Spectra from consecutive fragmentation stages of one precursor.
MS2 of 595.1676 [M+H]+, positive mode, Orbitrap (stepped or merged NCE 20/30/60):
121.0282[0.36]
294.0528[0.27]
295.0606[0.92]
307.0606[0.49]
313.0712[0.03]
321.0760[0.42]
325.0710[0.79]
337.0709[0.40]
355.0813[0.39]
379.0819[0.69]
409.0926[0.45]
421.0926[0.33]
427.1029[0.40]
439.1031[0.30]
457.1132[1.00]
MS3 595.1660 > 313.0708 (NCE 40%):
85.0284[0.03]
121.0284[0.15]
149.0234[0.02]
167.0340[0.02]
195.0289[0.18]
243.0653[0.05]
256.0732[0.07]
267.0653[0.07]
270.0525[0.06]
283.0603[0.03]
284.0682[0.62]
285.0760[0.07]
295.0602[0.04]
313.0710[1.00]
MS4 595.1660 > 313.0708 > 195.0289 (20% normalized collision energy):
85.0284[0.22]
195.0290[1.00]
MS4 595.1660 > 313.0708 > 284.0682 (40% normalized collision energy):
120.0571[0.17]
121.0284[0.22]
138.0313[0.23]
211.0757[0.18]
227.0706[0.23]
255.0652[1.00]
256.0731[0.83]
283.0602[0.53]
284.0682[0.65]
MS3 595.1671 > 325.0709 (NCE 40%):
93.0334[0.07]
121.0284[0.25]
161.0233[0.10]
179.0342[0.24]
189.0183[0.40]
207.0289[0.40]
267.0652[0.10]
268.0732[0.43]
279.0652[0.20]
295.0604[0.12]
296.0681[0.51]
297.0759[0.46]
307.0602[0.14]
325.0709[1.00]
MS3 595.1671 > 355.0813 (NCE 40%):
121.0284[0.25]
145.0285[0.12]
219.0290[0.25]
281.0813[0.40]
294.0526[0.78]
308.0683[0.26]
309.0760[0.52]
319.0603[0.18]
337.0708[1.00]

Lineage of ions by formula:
C27H31O15+ -(C10H18O9)-> C17H13O6+ -(CHO)-> C16H12O5+
C27H31O15+ -(C9H18O9)-> C18H13O6+
C27H31O15+ -(C8H16O8)-> C19H15O7+
- Chemical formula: C27H30O15
- What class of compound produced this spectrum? Flavonoid glycosides
- Record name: Vicenin 2
- Enter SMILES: O=c1cc(-c2ccc(O)cc2)oc2c(C3OC(CO)C(O)C(O)C3O)c(O)c(C3OC(CO)C(O)C(O)C3O)c(O)c12
- Where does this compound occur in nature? Passiflora incarnata, Citrus reticulata and others
